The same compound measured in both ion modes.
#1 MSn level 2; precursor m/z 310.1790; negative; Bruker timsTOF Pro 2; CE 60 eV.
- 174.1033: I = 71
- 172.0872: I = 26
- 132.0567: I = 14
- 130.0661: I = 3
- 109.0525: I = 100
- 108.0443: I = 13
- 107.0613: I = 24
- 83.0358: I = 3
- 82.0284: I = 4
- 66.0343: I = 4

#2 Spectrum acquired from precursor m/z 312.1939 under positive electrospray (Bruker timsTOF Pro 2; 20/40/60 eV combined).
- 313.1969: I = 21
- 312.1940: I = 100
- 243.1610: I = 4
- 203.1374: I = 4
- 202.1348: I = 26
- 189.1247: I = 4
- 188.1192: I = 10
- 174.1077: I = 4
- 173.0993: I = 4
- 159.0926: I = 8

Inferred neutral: 311.1863 from 310.1790 as [M-H]-; 311.1866 from 312.1939 as [M+H]+
- Proposed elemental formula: C16H21N7
- Which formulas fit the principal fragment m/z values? from the [M-H]- precursor, 174.1033 C10H12N3-; 172.0872 C10H10N3-; 132.0567 C7H6N3-; 109.0525 C4H5N4-; 108.0443 C4H4N4-
- Please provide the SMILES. c1nc(N2CCN(c3nc(C4CC4)nc4c3CCC4)CC2)n[nH]1
